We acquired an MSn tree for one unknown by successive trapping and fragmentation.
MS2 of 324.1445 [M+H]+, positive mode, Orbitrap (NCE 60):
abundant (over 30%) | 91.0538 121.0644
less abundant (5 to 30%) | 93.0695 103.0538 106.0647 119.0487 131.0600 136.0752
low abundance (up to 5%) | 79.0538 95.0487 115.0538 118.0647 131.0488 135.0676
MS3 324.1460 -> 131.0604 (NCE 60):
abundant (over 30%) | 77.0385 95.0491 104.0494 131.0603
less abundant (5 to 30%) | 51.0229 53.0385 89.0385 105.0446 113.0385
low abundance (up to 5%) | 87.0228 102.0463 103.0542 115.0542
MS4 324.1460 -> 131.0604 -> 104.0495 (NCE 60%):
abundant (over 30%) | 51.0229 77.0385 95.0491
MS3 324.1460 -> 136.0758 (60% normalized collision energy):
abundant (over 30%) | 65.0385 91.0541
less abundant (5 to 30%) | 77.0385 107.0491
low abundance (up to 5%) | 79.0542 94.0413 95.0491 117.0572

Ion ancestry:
C17H18N5O2+ -(C9H8N4O)-> C8H10NO+
- Write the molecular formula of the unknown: C17H17N5O2
- Identify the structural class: Benzenoids > Benzene and substituted derivatives > Phenylacetamides
- Proposed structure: O=C(NCCc1ccc(O)cc1)C(c1ccccc1)n1cnnn1
